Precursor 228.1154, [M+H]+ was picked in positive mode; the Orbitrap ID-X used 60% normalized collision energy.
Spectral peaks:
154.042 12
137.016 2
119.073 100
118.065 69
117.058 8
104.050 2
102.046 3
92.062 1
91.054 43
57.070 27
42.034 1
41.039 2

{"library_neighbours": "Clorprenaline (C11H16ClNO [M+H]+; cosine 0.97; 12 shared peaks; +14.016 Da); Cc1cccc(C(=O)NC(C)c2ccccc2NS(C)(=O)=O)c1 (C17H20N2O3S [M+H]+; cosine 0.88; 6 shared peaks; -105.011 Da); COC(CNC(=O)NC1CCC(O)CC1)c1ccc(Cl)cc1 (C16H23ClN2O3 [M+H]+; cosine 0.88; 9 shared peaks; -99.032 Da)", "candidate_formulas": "C12H18ClNO (+1.9 ppm), C9H19ClFNO2 (-3.1 ppm), C10H14FN3O2 (+4.9 ppm); 7 CHNOPSFCl formulas within 5 ppm", "formula": "C12H18ClNO", "fragments": "154.042 C8H9ClN+, 119.073 C8H9N+, 118.065 C8H8N+, 117.058 C8H7N+, 91.054 C7H7+, 57.070 C4H9+", "class": "Halobenzenes", "groups": "alcohol, secondary amine, benzene ring, aryl chloride", "smiles": "CC(C)(C)NCC(O)c1ccccc1Cl"}
